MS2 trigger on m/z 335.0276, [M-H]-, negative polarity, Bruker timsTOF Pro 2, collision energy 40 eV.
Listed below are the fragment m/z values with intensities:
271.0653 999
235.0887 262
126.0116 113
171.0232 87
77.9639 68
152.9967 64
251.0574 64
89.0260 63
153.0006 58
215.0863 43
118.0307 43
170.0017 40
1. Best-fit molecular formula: C12H14ClFN2O4S
2. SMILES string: C(=O)(c1ccc(S(N)(=O)=O)c(Cl)c1)N1CCOC(CF)C1
